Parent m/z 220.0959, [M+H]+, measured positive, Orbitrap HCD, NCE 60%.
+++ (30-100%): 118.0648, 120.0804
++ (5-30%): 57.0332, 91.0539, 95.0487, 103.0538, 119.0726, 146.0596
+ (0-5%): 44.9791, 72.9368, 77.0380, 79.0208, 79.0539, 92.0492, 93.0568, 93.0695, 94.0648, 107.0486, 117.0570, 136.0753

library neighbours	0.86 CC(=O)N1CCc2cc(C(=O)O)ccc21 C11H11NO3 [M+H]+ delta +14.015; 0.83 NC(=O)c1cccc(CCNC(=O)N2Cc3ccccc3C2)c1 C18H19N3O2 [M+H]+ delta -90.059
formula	C12H13NO3
fragments	146.0596 C9H8NO+; 120.0804 C8H10N+; 119.0726 C8H9N+; 118.0648 C8H8N+; 103.0538 C8H7+; 95.0487 C6H7O+; 91.0539 C7H7+; 57.0332 C3H5O+
diagnostic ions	91.0539 = benzyl/tropylium
groups	carboxylic acid; amide; benzene ring
smiles	CCC(=O)N1CCc2cc(C(=O)O)ccc21
